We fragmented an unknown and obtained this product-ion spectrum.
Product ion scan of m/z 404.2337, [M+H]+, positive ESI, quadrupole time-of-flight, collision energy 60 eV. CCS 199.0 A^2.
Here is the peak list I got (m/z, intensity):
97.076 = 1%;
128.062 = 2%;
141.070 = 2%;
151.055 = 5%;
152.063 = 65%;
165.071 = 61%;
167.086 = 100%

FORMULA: C25H29N3O2
SMILES: CC(NC(=O)CN1CCN(C(c2ccccc2)c2ccccc2)CC1)c1ccco1
NAME: 2-[4-(diphenylmethyl)piperazin-1-yl]-N-[1-(furan-2-yl)ethyl]acetamide
